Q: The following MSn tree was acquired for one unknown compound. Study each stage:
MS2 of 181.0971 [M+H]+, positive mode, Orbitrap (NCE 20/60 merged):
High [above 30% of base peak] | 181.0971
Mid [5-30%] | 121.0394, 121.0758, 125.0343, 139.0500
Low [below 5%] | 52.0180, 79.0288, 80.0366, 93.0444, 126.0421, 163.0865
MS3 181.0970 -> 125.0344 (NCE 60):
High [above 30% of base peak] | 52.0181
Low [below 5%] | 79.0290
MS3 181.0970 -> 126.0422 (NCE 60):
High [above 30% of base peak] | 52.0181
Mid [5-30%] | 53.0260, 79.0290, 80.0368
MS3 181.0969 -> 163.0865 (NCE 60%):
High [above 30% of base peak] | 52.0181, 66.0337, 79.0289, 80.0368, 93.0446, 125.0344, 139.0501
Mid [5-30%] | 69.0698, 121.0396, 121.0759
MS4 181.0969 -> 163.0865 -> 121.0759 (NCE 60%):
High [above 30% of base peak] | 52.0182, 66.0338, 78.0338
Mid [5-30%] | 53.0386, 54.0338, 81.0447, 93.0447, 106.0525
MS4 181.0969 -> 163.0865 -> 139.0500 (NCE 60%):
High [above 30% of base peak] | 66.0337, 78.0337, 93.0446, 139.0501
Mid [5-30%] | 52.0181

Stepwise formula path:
C9H13N2O2+ -(C4H8)-> C5H5N2O2+
C9H13N2O2+ -(C4H7)-> C5H6N2O2+
C9H13N2O2+ -(H2O)-> C9H11N2O+ -(C2H2O)-> C7H9N2+
Q: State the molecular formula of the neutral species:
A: C9H12N2O2
Q: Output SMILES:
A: CC1CCc2nc(C(=O)O)cn2C1
